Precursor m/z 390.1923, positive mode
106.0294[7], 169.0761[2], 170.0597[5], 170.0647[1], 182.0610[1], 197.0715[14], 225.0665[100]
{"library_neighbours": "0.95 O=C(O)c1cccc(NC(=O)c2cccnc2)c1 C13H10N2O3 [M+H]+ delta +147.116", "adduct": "[M+H]+", "formula": "C22H23N5O2", "smiles": "Cc1n[nH]c(C)c1C1CCCN1C(=O)c1cccc(NC(=O)c2cccnc2)c1", "instrument": "Bruker timsTOF Pro 2", "collision_energy": "40 eV", "ccs": "190.7"}
